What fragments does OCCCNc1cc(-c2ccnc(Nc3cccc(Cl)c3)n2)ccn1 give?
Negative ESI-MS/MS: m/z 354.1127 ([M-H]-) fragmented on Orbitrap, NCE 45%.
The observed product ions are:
-----
151.0065 = 0.07
254.0485 = 0.08
260.0936 = 0.14 (C15H10N5-)
269.0587 = 0.11
295.0618 = 0.13
296.0695 = 1.00 (C15H11ClN5-)
308.0697 = 0.15 (C16H11ClN5-)
354.1113 = 0.32 (C18H17ClN5O-)
-----
